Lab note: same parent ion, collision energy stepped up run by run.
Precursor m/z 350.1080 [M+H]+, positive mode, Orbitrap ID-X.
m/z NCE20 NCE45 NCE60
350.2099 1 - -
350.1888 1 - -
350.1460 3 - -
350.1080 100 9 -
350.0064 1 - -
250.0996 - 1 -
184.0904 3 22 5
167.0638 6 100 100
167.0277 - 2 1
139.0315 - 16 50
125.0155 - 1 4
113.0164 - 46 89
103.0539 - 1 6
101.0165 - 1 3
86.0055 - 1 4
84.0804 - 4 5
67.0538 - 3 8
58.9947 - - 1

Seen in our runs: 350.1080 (C17H21ClN3OS+) tops the low-energy scan, 167.0638 (C8H11N2S+) tops the high-energy scan.
Question: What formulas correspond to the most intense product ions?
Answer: 184.0904 C8H14N3S+; 167.0638 C8H11N2S+; 139.0315 C8H8Cl+; 113.0164 C4H5N2S+
Question: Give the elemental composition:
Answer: C17H20ClN3OS
Question: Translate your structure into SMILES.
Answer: O=C(CCc1cccc(Cl)c1)NCC1CCCN1c1nccs1
